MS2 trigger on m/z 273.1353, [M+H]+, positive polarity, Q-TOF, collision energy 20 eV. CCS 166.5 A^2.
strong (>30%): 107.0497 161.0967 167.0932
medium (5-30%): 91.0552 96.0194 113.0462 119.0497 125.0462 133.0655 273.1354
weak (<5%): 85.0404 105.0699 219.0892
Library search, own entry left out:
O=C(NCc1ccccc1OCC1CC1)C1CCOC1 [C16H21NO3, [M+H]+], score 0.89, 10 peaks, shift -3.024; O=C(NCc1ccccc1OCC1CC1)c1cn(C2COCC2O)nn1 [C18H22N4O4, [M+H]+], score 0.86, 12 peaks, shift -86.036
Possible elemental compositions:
C14H16N4O2 (+2.6 ppm), C13H21ClN2O2 (-4.2 ppm), C9H16F4N4O (+7.3 ppm), C11H20N4O2S (-9.8 ppm), C7H21FN6S2 (+10.0 ppm); 20 CHNOPSFCl formulas within 10 ppm
Molecular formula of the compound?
C14H16N4O2
Precursor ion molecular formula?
C14H17N4O2+
Translate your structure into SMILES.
O=C(NCc1ccccc1OCC1CC1)c1c[nH]nn1
Name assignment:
N-{[2-(cyclopropylmethoxy)phenyl]methyl}-1H-1,2,3-triazole-4-carboxamide
